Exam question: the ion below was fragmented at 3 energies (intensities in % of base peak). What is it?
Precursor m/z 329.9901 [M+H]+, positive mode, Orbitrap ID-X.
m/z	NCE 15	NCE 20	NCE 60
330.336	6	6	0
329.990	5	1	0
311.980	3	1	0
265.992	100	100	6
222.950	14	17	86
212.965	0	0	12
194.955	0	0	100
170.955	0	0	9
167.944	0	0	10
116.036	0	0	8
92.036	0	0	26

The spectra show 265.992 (C10H9BrN3O+) as the strongest signal at low energy, with 194.955 (C7H4BrN2+) taking its place at high energy.
fragments	265.992 C10H9BrN3O+; 222.950 C8H4BrN2O+; 194.955 C7H4BrN2+
formula	C11H12BrN3O2S
smiles	C[S+]([O-])CCNC(=O)c1ccc2c(Br)cnn2c1
